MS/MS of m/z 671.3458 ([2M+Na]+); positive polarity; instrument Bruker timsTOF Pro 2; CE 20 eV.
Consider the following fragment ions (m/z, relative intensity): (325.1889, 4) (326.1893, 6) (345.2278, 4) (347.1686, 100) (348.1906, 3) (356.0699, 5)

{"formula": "C15H24N4O4", "fragments": "347.1686 C15H24N4NaO4+", "rdbe": "6"}
